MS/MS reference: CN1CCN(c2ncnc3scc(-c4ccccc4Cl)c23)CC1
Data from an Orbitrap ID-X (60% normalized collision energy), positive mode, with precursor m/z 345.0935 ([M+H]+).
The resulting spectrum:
Abundant [above 30% of base peak]: [288.036 [C14H11ClN3S+] 252.059 [C14H10N3S+]]
Less abundant [5-30%]: [244.994 [C12H6ClN2S+] 201.021 84.081 [C5H10N+] 58.065 [C3H8N+] 44.050 [C2H6N+]]
Low abundance [below 5%]: [225.048]
